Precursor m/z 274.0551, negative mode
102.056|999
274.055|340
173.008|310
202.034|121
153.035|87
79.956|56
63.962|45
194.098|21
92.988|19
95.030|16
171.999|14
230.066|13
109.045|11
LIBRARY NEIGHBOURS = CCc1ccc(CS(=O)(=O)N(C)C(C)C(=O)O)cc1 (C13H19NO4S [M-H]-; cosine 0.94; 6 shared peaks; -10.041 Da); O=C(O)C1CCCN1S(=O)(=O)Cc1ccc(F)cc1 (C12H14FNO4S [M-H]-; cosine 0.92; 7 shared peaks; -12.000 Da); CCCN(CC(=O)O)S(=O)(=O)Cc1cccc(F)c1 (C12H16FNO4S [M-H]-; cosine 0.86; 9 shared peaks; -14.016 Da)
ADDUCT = [M-H]-
NEUTRAL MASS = 275.0628
FORMULA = C11H14FNO4S
NAME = 2-[N-methyl(4-fluorophenyl)methanesulfonamido]propanoic acid
SMILES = Fc1ccc(CS(=O)(=O)N(C)C(C)C(=O)O)cc1
INSTRUMENT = Bruker timsTOF Pro 2
COLLISION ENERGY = 20/40/60 eV combined
CCS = 164.8
